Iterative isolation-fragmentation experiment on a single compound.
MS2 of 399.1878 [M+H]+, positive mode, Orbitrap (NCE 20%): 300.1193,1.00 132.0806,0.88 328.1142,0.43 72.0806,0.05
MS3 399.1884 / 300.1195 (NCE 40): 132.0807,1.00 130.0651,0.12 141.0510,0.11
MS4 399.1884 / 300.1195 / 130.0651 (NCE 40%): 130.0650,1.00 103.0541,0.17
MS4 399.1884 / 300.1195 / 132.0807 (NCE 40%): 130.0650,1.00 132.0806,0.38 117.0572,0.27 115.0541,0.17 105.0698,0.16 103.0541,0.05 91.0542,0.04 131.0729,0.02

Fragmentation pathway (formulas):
C23H25F2N2O2+, minus C5H9NO gives C18H16F2NO+, minus C9H8F2O gives C9H8N+
C23H25F2N2O2+, minus C5H9NO gives C18H16F2NO+, minus C9H6F2O gives C9H10N+
What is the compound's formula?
C23H24F2N2O2
Annotated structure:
O=C(C1Cc2ccccc2CN1C(=O)Cc1ccc(C(F)F)cc1)N1CCCC1
